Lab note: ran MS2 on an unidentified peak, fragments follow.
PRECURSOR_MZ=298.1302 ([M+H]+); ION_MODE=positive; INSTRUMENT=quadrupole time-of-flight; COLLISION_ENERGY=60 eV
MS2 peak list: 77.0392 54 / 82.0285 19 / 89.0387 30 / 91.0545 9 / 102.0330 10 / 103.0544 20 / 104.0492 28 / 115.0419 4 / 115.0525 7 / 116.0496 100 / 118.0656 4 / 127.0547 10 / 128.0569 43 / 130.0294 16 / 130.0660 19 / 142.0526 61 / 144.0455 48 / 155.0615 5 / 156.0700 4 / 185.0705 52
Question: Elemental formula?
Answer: C15H15N5O2
Question: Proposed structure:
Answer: CC(NC(=O)c1cn(C)nc1-c1ccccc1)c1ncon1
